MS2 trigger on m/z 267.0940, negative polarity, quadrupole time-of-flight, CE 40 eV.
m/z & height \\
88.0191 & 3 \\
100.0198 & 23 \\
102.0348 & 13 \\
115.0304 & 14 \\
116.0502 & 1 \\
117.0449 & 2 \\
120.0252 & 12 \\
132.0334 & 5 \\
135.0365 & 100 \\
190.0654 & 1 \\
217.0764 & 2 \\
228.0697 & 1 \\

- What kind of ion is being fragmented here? [M-H]-
- What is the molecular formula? C16H13FN2O
- Canonical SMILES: N#Cc1ccc(NC2c3ccccc3CC2O)c(F)c1
